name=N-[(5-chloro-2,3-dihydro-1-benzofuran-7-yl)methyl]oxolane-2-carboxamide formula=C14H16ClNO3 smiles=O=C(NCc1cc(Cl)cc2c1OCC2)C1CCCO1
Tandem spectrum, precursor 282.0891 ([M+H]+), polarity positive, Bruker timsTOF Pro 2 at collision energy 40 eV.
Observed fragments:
71.0492	44
77.0385	67
103.0547	277
132.0574	104
139.0316	636
167.0263	999
